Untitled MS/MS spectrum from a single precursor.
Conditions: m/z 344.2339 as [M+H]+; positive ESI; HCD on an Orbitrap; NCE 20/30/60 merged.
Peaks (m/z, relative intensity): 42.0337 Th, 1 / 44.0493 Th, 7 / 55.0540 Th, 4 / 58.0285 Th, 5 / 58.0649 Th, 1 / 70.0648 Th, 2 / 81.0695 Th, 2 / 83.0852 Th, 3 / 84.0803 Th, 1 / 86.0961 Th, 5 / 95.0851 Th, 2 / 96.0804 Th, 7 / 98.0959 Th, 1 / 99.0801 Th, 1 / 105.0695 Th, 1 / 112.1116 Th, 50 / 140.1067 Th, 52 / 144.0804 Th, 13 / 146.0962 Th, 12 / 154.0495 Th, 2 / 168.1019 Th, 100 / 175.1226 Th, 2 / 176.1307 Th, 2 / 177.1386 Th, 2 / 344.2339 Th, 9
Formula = C20H29N3O2
Smiles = O=C1CCCCCCN1CC(=O)N1CCCCCC1c1ccncc1
